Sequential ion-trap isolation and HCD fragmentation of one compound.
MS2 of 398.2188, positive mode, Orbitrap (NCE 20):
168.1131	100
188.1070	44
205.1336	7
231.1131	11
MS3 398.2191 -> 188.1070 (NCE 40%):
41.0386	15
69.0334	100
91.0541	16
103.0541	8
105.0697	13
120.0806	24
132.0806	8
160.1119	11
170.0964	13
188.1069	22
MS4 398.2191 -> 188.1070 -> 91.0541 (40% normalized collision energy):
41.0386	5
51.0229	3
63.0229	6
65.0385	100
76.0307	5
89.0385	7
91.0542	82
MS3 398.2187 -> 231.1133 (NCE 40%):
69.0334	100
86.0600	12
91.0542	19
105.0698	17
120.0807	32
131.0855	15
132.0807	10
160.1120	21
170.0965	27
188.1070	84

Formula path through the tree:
C21H28N5O3+ -(C9H14N4O2)-> C12H14NO+ -(C5H7NO)-> C7H7+
C21H28N5O3+ -(C8H13N3O)-> C13H15N2O2+
How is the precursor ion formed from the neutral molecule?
[M+H]+
Molecular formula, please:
C21H27N5O3
Putative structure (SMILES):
O=C(Nc1cnn(CC2CCCO2)c1)NC(CN1CCCC1=O)c1ccccc1
